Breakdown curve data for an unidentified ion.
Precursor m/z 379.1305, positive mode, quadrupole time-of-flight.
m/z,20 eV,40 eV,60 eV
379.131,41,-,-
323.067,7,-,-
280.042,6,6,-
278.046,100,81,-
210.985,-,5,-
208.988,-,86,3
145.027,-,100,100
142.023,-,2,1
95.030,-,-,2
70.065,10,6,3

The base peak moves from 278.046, C11H11F3NO2S+, at the lowest energy to 145.027, C7H4F3+, at the highest.
1. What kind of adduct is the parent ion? [M+H]+
2. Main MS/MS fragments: 278.046 C11H11F3NO2S+; 208.988 C7H4F3O2S+; 145.027 C7H4F3+; 70.065 C4H8N+
3. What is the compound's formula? C16H21F3N2O3S
4. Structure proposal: CCC(C)NC(=O)C1CCCN1S(=O)(=O)c1ccccc1C(F)(F)F
